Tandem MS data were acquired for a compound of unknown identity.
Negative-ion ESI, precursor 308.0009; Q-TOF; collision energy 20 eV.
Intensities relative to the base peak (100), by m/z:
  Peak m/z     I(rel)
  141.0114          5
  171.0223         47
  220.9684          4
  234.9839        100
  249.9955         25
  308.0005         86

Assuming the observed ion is [M-H]-, M is 308.0009 + 1.0073 = 309.0082 Da.
Of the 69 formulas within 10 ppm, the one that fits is C10H12ClNO6S (+2.6 ppm, RDBE 5).
With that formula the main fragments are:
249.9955 C8H9ClNO4S-, loss of C2H2O2
234.9839 C8H8ClO4S-, loss of C2H3NO2
220.9684 C7H6ClO4S-, loss of C3H5NO2
171.0223 C8H8ClO2-, loss of C2H3NO4S
141.0114 C7H6ClO-, loss of C3H5NO5S
For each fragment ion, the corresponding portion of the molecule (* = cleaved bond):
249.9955 *NS(=O)(=O)c1cc(Cl)c(OC)cc1OC
234.9839 *S(=O)(=O)c1cc(Cl)c(OC)cc1OC
171.0223 *c1cc(Cl)c(OC)cc1OC
Matched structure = 2-(5-chloro-2,4-dimethoxybenzenesulfonamido)acetic acid, C10H12ClNO6S, COc1cc(OC)c(S(=O)(=O)NCC(=O)O)cc1Cl
